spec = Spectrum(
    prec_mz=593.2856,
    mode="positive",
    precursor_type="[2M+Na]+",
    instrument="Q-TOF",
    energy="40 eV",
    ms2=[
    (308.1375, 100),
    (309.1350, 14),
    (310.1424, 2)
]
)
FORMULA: C16H19N3O2
